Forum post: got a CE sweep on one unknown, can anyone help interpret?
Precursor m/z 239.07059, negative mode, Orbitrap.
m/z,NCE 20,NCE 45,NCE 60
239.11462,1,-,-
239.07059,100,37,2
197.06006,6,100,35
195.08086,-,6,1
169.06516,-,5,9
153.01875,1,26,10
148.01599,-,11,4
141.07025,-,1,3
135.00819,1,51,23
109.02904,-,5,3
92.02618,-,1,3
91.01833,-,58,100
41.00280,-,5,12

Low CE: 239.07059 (C15H11O3-) most intense. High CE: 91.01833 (C6H3O-) most intense.
adduct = [M-H]-
formula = C15H12O3
np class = Shikimates and Phenylpropanoids / Flavonoids / Flavanones
name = 7-hydroxyflavanone
smiles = O=C1CC(c2ccccc2)Oc2cc(O)ccc21
